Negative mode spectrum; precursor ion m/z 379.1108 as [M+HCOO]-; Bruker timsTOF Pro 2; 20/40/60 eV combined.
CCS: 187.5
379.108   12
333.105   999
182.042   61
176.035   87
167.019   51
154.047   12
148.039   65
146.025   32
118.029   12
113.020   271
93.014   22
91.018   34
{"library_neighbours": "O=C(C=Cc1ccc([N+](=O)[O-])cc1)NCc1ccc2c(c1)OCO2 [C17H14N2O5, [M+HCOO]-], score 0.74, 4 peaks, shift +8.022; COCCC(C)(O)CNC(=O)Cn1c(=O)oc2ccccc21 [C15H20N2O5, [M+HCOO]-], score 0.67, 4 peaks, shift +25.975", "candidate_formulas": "C17H16F2N2O3 (-0.9 ppm), C17H19ClF4 (+4.4 ppm), C10H22O12 (+4.4 ppm), C13H12F2N8O (+7.1 ppm); 78 CHNOPSFCl formulas within 10 ppm", "formula": "C17H16F2N2O3", "neutral_losses": "CH2O2 (formic acid from the adduct) to 333.105", "groups": "urea, benzene ring, aryl fluoride", "smiles": "CC(NC(=O)NCc1ccc2c(c1)OCO2)c1ccc(F)c(F)c1"}
